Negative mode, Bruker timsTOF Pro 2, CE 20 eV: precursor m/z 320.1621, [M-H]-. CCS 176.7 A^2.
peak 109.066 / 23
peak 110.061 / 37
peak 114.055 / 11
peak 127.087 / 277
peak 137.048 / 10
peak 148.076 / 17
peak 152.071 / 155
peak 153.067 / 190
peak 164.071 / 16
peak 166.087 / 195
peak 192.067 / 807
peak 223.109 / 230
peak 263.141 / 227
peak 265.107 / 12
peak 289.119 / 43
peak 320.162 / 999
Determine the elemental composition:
C16H23N3O4
Label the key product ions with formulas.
223.109 C11H15N2O3-, 192.067 C10H10NO3-, 127.087 C6H11N2O-
Loss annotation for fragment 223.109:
C5H7NO
Can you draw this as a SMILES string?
CCCc1occc1C(=O)NCC(=O)N1CCCC1C(=O)NC
